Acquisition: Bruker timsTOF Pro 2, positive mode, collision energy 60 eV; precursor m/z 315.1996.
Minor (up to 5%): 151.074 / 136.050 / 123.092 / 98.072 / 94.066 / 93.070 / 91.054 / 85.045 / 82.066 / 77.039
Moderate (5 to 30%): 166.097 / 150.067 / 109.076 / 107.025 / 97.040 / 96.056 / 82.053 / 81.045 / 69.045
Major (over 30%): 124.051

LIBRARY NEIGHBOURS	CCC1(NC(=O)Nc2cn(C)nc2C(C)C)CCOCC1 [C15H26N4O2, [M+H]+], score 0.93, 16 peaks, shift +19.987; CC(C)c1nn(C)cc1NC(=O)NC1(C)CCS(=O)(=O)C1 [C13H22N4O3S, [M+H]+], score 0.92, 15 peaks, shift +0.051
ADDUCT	[M+H]+
CANDIDATE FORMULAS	C15H24F2N4O (+1.6 ppm), C12H25F3N4O2 (-2.0 ppm), C13H29F2N2O2P (-3.7 ppm), C8H21F3N10 (+6.5 ppm), C17H27FO4 (+9.5 ppm); 17 CHNOPSFCl formulas within 10 ppm
FORMULA	C15H24F2N4O
FRAGMENTS	124.051 C5H6N3O+; 96.056 C4H6N3+; 81.045 C4H5N2+
SMILES	n1c(C(C)C)c(NC(=O)NCCC2CCC(F)(F)C2)cn1C
